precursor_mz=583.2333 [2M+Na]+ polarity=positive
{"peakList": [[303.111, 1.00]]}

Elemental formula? C17H16N2O2
Instrument: Bruker timsTOF Pro 2
Which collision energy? 20 eV
CCS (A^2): 229.8
